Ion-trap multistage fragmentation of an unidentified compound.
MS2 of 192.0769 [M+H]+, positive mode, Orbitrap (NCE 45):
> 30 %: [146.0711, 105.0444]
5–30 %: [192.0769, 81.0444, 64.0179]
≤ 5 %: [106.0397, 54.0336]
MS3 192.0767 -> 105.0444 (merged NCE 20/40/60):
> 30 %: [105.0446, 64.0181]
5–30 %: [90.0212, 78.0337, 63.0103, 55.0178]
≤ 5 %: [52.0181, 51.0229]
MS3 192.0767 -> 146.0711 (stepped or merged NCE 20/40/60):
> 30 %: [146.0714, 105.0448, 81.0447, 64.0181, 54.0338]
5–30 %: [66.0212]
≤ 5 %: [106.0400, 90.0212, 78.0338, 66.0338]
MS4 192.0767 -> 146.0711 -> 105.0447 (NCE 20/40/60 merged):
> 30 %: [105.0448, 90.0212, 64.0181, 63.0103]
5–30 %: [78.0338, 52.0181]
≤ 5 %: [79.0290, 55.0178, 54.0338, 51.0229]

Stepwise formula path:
C9H10N3O2+ -(CH2O2)-> C8H8N3+ -(C2H3N)-> C6H5N2+
Q: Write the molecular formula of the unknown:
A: C9H9N3O2
Q: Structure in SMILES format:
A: Cc1cc(C(=O)O)n2nc(C)cc2n1
Q: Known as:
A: 2,5-dimethylpyrazolo[1,5-a]pyrimidine-7-carboxylic acid
